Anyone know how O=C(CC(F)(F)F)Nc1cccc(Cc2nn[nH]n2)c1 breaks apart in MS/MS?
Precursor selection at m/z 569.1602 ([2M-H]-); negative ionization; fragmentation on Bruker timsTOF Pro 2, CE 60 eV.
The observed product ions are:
145.041 4
157.041 21
169.041 17
172.051 14
200.058 20
221.053 23
264.071 100
